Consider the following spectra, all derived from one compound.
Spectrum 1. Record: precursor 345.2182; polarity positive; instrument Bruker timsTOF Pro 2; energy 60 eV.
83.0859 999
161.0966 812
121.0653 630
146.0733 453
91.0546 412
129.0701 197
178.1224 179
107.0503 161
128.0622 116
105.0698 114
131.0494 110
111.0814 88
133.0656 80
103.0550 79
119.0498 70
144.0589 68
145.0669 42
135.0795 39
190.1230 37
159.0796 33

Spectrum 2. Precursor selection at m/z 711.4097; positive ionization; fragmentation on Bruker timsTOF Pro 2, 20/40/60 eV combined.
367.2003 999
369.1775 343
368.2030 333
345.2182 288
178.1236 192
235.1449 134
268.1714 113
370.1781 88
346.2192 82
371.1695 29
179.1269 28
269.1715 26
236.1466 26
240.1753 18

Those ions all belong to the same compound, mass 344.2109 from 345.2182 as [M+H]+; 344.2102 from 711.4097 as [2M+Na]+.
1. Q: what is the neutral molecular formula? C20H28N2O3
2. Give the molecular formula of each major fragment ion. from the [2M+Na]+ precursor, 367.2003 C20H28N2NaO3+; 235.1449 C13H19N2O2+; 178.1236 C11H16NO+
3. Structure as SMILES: COc1ccc(C2CCN(C(=O)CNC(=O)CC3CCCC3)C2)cc1
4. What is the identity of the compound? 2-cyclopentyl-N-{2-[3-(4-methoxyphenyl)pyrrolidin-1-yl]-2-oxoethyl}acetamide
